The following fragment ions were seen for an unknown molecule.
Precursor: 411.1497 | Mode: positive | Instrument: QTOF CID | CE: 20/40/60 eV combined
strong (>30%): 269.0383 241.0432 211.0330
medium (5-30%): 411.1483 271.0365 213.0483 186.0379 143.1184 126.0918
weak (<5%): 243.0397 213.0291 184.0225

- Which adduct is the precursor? [M+H]+
- Formula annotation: C21H22N4O3S
- Molecular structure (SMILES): O=C(COc1ncnc2scc(-c3ccccc3)c12)NCCCN1CCCC1=O
